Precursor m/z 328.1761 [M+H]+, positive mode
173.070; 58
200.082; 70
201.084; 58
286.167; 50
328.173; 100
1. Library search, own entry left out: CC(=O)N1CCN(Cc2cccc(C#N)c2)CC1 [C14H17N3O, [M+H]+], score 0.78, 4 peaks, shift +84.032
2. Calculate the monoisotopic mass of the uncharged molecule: 327.1695
3. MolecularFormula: C17H21N5O2
4. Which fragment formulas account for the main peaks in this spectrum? 286.167 C15H20N5O+, 200.082 C11H10N3O+, 173.070 C10H9N2O+
5. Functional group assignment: amide, tertiary amine, benzene ring, piperazine, pyrazole
6. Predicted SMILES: CC(=O)N1CCN(Cc2cccc(NC(=O)c3cc[nH]n3)c2)CC1
7. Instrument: Bruker timsTOF Pro 2
8. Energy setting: 20/40 eV combined
9. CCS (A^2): 184.6
